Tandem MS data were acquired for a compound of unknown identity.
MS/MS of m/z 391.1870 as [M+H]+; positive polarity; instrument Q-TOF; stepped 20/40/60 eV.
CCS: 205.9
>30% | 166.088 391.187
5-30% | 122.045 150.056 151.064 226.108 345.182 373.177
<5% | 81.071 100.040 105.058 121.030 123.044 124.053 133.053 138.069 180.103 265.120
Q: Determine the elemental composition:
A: C20H26N2O6
Q: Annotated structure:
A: COc1ccc(N2CC(C(=O)NC3CCC(C(=O)O)CC3)CC2=O)cc1OC
